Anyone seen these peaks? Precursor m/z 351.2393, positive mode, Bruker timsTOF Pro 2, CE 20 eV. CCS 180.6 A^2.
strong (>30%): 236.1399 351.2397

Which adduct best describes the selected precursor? [M+H]+. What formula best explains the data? C18H30N4O3. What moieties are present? amide; tertiary amine; morpholine; pyrazole. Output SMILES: CC1CN(CCN(C)C(=O)c2c[nH]nc2C2CCOCC2)CC(C)O1. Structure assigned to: N-{2-[(2R,6S)-2,6-dimethylmorpholin-4-yl]ethyl}-N-methyl-3-(oxan-4-yl)-1H-pyrazole-4-carboxamide.
